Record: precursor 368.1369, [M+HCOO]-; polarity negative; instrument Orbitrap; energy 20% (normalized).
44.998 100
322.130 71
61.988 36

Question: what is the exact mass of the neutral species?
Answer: 323.1382
Question: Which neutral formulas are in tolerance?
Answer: C11H22ClF4N3O (-0.2 ppm), C14H26FNO2S2 (-0.6 ppm), C17H17N5O2 (+1.5 ppm), C17H25NOS2 (+2.9 ppm), C9H21N7O4S (+3.5 ppm); 18 CHNOPSFCl formulas within 5 ppm
Question: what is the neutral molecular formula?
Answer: C17H17N5O2
Question: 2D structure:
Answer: O=C(Cn1cnc2nc3n(c2c1=O)CCC3)NCc1ccccc1
